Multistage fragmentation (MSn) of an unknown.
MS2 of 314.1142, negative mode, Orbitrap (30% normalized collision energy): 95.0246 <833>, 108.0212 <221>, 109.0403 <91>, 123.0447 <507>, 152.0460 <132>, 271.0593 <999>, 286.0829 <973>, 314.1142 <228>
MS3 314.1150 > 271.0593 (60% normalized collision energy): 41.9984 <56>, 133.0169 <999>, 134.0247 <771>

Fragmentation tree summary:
C16H16N3O4- -(C3H7)-> C13H9N3O4-
Question: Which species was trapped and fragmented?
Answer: [M-H]-
Question: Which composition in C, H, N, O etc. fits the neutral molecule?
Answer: C16H17N3O4
Question: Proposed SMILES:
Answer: COc1ccc2c(c1)C(NC(=O)c1cnc(OC)nc1)CCO2
